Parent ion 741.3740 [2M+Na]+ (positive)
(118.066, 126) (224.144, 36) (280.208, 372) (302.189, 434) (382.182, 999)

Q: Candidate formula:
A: C21H29NO2S
Q: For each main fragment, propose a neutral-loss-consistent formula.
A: 382.182 C21H29NNaO2S+, 302.189 C20H25NNa+, 118.066 C8H8N+
Q: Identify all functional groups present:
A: sulfone, aniline nitrogen, benzene ring
Q: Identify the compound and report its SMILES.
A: Cc1cc(C(C)(C)C)cc(C)c1CNc1ccccc1CS(C)(=O)=O
Q: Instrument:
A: Bruker timsTOF Pro 2
Q: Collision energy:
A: stepped 20/40/60 eV
Q: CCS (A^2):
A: 260.4
